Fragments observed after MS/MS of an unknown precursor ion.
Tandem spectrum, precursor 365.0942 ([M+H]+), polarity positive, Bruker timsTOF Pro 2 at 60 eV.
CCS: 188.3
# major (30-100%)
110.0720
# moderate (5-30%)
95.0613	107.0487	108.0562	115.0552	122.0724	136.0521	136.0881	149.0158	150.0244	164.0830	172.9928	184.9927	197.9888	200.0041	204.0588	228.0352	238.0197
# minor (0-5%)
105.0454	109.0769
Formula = C17H18Cl2N4O
Smiles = Cn1cc(N2CCC(N3CCc4c(Cl)cc(Cl)cc4C3)C2=O)cn1
